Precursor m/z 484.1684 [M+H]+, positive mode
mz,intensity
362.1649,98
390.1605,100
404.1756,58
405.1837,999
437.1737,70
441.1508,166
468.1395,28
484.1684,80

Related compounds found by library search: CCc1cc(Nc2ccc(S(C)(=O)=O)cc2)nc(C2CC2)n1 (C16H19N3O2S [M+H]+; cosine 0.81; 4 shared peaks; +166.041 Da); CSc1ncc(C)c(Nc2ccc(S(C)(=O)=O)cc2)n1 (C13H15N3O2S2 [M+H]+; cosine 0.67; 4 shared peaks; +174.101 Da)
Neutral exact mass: 483.1617
Based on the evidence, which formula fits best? C28H25N3O3S
Chemical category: Organoheterocyclic compounds > Azoles > Imidazoles
Proposed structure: S(C)(=O)(=O)c1ccc(-c2nc(-c3ccncc3)c(-c3ccc4cc(OC)ccc4c3)n2C)c(C)c1
Instrument: Orbitrap ID-X
Energy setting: 60% (normalized)
